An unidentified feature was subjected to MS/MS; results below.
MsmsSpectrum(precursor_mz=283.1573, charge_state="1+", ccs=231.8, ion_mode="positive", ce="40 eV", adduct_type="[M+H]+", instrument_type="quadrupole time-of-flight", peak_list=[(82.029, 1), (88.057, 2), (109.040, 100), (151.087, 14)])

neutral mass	282.1492
precursor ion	C13H20FN4O2+
formula	C13H19FN4O2
rdbe	6
groups	amide, pyrrolidine, pyrazole
smiles	Cc1c(C(=O)N2CC(F)CC2C(N)=O)cnn1C(C)C
